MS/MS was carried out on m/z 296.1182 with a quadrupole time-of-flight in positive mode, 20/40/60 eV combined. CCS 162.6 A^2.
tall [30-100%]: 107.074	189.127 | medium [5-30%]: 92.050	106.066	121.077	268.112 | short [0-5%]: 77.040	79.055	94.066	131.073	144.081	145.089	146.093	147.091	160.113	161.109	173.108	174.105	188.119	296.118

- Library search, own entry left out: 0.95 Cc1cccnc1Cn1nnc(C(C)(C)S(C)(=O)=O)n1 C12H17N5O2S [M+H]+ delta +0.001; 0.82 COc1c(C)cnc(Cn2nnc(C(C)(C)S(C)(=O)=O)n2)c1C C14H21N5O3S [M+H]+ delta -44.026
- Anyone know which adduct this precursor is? [M+H]+
- Candidate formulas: C12H17N5O2S (+2.1 ppm), C7H12F3N9O (-2.6 ppm), C14H18ClN3O2 (+7.3 ppm), C9H21N5O2S2 (-9.3 ppm); 28 CHNOPSFCl formulas within 10 ppm
- Which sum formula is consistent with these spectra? C12H17N5O2S
- What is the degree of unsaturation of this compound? 7
- Identified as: 2-{[5-(2-methanesulfonylpropan-2-yl)-2H-1,2,3,4-tetrazol-2-yl]methyl}-4-methylpyridine
- Propose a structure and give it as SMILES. Cc1ccnc(Cn2nnc(C(C)(C)S(C)(=O)=O)n2)c1
